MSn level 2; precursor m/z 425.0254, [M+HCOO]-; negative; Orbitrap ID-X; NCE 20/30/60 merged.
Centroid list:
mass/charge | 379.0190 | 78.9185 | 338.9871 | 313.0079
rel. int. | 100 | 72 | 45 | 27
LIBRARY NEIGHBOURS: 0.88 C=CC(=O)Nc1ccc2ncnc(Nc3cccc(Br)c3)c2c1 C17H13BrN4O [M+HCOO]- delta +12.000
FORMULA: C18H13BrN4O
CLASS: Diazanaphthalenes / Benzodiazines
GROUPS: amide, aniline nitrogen, benzene ring, pyrimidine, aryl bromide, alkyne
SMILES: Brc1cccc(Nc2ncnc3ccc(NC(=O)C#CC)cc23)c1
